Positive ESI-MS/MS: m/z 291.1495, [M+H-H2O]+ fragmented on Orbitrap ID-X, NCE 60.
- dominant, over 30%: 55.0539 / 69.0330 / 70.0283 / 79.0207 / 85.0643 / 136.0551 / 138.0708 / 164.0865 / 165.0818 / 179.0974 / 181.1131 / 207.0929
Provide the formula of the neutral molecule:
C16H21FN2O3
Detected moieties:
carboxylic acid, amide, aniline nitrogen, benzene ring, piperazine, aryl fluoride
What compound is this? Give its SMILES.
N1(c2ccc(F)cc2)CCN(C(=O)CC(C)CC(=O)O)CC1
